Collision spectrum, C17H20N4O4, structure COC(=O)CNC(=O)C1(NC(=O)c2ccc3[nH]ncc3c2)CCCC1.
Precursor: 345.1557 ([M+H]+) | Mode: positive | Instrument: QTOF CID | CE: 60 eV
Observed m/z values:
abundant (> 30 %): m/z 117.045 [C7H5N2+],119.060 [C7H7N2+],145.040 [C8H5N2O+]
less abundant (5–30 %): m/z 67.054 [C5H7+],82.066 [C5H8N+],90.034 [C6H4N+],92.050 [C6H6N+],119.037,228.113 [C13H14N3O+]
low abundance (≤ 5 %): m/z 110.062 [C6H8NO+]
Collision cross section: 198.2
